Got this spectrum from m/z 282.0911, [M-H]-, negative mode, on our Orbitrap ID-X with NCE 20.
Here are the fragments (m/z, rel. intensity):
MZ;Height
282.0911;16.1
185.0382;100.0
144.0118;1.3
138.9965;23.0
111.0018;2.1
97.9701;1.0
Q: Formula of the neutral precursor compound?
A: C12H17N3O3S
Q: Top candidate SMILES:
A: O=C(OCC)c1sc(NC(=O)NCC2CC2)nc1C
